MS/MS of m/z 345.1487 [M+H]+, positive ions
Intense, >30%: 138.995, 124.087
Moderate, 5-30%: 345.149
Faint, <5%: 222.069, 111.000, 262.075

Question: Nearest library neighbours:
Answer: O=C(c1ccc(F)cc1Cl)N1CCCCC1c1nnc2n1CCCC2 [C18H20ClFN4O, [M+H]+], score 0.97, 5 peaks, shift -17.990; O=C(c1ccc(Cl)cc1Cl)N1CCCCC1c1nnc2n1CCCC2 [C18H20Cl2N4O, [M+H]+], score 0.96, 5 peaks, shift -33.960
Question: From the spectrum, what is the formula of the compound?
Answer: C18H21ClN4O
Question: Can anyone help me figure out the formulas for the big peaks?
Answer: 222.069 C12H13ClNO+; 138.995 C7H4ClO+; 124.087 C6H10N3+; 111.000 C6H4Cl+
Question: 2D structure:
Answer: C1CCCc2nnc(C3CCCCN3C(=O)c3ccccc3Cl)n21
Question: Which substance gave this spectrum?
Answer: 1-(2-chlorobenzoyl)-2-{5H,6H,7H,8H-[1,2,4]triazolo[4,3-a]pyridin-3-yl}piperidine
Question: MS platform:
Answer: Bruker timsTOF Pro 2
Question: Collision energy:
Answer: 40 eV
Question: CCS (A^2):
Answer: 178.3
